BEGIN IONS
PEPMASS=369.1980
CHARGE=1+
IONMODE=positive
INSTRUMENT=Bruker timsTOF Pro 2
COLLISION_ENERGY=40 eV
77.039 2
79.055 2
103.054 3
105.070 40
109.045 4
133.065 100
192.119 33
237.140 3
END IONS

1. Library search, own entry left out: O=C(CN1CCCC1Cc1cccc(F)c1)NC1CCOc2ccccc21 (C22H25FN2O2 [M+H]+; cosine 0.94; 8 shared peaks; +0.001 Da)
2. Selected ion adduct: [M+H]+
3. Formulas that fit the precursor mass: C22H25FN2O2 (+1.9 ppm), C14H29FN4O4S (+3.7 ppm), C17H26ClFN6 (+4.3 ppm), C18H34Cl2O3 (+6.0 ppm); 54 CHNOPSFCl formulas within 10 ppm
4. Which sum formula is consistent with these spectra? C22H25FN2O2
5. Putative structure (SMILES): O=C(CN1CCCC1Cc1ccc(F)cc1)NC1CCOc2ccccc21
